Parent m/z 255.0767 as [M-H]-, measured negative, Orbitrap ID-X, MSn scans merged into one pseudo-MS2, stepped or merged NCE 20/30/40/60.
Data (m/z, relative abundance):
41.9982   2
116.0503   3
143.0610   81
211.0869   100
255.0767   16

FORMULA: C14H12N2O3
SMILES: O=C(O)C1CC1C(=O)Nc1ccc2ncccc2c1
